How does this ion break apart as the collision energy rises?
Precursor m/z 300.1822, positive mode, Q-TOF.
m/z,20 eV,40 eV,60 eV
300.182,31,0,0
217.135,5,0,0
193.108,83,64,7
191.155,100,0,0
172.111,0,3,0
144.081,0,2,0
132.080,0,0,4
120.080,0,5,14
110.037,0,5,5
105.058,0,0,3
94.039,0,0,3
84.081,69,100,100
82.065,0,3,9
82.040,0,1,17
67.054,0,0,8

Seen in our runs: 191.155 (C12H19N2+) tops the low-energy scan, 84.081 (C5H10N+) tops the high-energy scan.
State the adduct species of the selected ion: [M+H]+. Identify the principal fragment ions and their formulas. 193.108 C9H13N4O+; 191.155 C12H19N2+; 120.080 C8H10N+; 84.081 C5H10N+; 82.040 C3H4N3+. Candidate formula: C16H21N5O. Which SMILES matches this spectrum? C1(CN(C)c2ccccc2)CCCN1C(=O)Nc1cn[nH]c1.
